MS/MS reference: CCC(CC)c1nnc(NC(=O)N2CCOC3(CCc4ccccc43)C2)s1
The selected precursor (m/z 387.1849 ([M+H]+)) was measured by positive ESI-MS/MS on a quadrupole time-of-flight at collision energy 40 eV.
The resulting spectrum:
tall [30-100%] at m/z 198.0701 [C8H12N3OS+].
medium [5-30%] at m/z 129.0702 [C10H9+] 172.0905 [C7H14N3S+] 190.1230 [C12H16NO+].
short [0-5%] at m/z 127.9917 [C3H2N3OS+] 154.0074 [C5H4N3OS+] 169.0309.
